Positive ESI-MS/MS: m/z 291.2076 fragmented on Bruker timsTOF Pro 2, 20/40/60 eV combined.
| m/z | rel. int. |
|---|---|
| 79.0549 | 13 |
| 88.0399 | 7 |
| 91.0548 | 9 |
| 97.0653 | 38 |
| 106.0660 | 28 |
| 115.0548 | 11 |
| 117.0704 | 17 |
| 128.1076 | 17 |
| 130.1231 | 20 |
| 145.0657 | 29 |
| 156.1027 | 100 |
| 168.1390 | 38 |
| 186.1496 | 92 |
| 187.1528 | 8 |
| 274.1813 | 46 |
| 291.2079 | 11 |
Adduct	[M+H]+
Formula	C17H26N2O2
Fragments	274.1813 C17H24NO2+, 186.1496 C10H20NO2+, 168.1390 C10H18NO+, 156.1027 C8H14NO2+, 97.0653 C6H9O+
Rdbe	6
Name	3-amino-N,2-dimethyl-N-[(oxan-2-yl)methyl]-3-phenylpropanamide
Smiles	CC(C(=O)N(C)CC1CCCCO1)C(N)c1ccccc1
